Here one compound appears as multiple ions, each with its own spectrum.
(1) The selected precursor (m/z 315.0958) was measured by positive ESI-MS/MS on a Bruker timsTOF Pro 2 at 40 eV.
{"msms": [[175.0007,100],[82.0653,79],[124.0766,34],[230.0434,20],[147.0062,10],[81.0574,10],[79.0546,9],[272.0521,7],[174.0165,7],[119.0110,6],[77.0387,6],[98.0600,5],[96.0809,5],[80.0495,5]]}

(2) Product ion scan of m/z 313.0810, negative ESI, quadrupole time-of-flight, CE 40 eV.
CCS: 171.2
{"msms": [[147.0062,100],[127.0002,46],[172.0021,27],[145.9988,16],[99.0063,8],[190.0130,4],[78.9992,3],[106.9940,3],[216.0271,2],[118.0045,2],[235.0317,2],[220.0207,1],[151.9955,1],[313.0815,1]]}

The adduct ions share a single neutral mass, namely 314.0885 from 315.0958 as [M+H]+, 314.0883 from 313.0810 as [M-H]-.
Formula: C14H13F3N2O3
Fragments: from the [M-H]- precursor, 190.0130 C7H3F3NO2-, 172.0021 C7HF3NO-, 147.0062 C6H2F3O-, 145.9988 C6HF3O-, 127.0002 C6HF2O-
Smiles: c1(F)c(C(=O)NC(C)c2c(C)noc2C)cc(F)c(F)c1O
Name: N-[1-(3,5-dimethyl-1,2-oxazol-4-yl)ethyl]-2,4,5-trifluoro-3-hydroxybenzamide
